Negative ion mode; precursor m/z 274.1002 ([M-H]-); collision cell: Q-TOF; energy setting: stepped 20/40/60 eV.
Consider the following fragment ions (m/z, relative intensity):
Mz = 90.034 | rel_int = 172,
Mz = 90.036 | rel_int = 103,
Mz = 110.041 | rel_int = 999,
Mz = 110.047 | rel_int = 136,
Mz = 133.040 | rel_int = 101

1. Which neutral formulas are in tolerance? C7H14FN9S (-0.8 ppm), C14H14FN3O2 (+1.7 ppm), C8H16F3N3O4 (-6.6 ppm), C9H20F2NO4P (-8.5 ppm); 23 CHNOPSFCl formulas within 10 ppm
2. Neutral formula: C14H14FN3O2
3. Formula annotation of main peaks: 133.040 C7H5N2O-; 110.041 C6H5FN-; 90.034 C6H4N-
4. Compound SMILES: COc1ccc(CNC(=O)Nc2ccccc2F)cn1
5. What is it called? 1-(2-fluorophenyl)-3-[(6-methoxypyridin-3-yl)methyl]urea
